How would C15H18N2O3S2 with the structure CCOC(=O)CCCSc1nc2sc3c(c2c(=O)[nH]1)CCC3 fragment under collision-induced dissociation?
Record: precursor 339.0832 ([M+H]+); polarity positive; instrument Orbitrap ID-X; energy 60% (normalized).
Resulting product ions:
m/z=87.044, relInt=100 / m/z=43.018, relInt=22 / m/z=45.033, relInt=20 / m/z=157.079, relInt=12 / m/z=69.033, relInt=10 /
m/z=156.071, relInt=7 / m/z=183.059, relInt=4 / m/z=225.015, relInt=3 / m/z=141.048, relInt=3 / m/z=115.075, relInt=3 /
m/z=207.988, relInt=2 / m/z=95.049, relInt=2
